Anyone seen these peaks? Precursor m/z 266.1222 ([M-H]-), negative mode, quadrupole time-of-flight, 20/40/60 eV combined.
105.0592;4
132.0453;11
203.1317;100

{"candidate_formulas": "C14H21NO2S (+0.7 ppm), C9H22ClN5S (+3.9 ppm), C11H19F2NO4 (+4.7 ppm), C11H20ClF2N3 (-7.1 ppm), C14H18FNO3 (+9.0 ppm); 13 CHNOPSFCl formulas within 10 ppm", "formula": "C14H21NO2S", "fragments": "203.1317 C13H17NO-, 132.0453 C8H6NO-, 105.0592 C7H7N-", "smiles": "CCC(CC)C(=O)Nc1cccc(CS(C)=O)c1"}
